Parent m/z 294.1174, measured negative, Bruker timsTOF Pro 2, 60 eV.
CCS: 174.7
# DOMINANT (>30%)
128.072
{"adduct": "[M-H]-", "candidate_formulas": "C15H21NO3S (+1.6 ppm), C12H22FNO4S (-2.3 ppm), C15H18FNO4 (+9.1 ppm), C13H20F3NOS (+9.8 ppm); 22 CHNOPSFCl formulas within 10 ppm", "formula": "C15H21NO3S", "smiles": "C(=O)(O)C1CCCCN1C(=O)CCCc1ccc(C)s1"}
